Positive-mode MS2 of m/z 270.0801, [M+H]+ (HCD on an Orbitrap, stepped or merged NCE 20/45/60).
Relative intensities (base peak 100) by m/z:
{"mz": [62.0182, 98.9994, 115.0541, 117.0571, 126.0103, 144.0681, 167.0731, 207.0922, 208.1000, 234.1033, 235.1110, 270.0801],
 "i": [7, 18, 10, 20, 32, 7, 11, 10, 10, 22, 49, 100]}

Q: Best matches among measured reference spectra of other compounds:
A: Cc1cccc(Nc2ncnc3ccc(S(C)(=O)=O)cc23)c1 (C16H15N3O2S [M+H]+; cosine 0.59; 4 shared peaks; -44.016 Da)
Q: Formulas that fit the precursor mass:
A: C12H13ClFN3O (-1.1 ppm), C10H9F2N5O2 (+1.5 ppm), C9H16FNO5S (-1.9 ppm), C7H10F3N5O3 (-2.8 ppm), C15H12ClN3 (+3.2 ppm); 11 CHNOPSFCl formulas within 5 ppm
Q: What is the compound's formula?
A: C15H12ClN3
Q: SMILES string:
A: Clc1ccc(Nc2cccc(-c3cn[nH]c3)c2)cc1
Q: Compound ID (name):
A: GKI-1
